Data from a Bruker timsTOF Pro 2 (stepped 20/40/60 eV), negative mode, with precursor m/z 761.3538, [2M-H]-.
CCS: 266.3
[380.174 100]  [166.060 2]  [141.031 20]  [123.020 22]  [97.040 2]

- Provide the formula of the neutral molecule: C20H23N5O3
- Fragment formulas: 380.174 C20H22N5O3-; 123.020 C5H3N2O2-
- Structure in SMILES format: c1(C2COCCN2C(=O)c2[nH]nc(C)c2O)c(C)nn(-c2ccccc2)c1C
